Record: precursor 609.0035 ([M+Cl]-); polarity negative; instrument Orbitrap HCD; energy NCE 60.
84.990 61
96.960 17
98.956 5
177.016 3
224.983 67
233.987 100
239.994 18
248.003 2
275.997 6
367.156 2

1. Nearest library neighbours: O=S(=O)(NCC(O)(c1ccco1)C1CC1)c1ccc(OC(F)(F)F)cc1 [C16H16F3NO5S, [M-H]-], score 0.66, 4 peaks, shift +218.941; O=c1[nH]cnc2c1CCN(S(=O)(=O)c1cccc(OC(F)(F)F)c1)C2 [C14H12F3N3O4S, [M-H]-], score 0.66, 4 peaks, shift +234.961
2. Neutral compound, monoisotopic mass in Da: 574.0344
3. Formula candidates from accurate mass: C24H19Cl2F3N2O5S (-0.5 ppm), C18H14F4N2O15 (+1.9 ppm), C12H22Cl2F5N6O6PS (-2.7 ppm); 469 CHNOPSFCl formulas within 5 ppm
4. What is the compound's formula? C24H19Cl2F3N2O5S
5. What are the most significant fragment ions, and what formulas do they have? 96.960 HO4S-; 84.990 CF3O-
6. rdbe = 14
7. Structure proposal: c12cc(Cl)ccc1n(C1COCC(NS(=O)(=O)c3ccc(OC(F)(F)F)cc3)C1O)c1ccc(Cl)cc21
8. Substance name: Anticancer agent 7
